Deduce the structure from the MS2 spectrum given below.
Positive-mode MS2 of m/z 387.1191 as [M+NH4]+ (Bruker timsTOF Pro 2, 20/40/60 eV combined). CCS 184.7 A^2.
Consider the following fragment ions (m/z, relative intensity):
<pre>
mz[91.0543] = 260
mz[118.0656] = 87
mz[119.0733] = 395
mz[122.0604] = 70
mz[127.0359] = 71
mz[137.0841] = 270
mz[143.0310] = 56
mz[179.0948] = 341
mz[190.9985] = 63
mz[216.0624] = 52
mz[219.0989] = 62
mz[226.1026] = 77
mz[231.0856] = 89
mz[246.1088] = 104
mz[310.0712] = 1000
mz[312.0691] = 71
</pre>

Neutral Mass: 369.0846
Precursor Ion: C17H21F2N2O4S+
Diagnostic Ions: 91.0543 = benzyl/tropylium
Formula: C17H17F2NO4S
Rdbe: 9
Smiles: CC(=O)OCc1ccc(C)c(NS(=O)(=O)c2cc(C)c(F)cc2F)c1
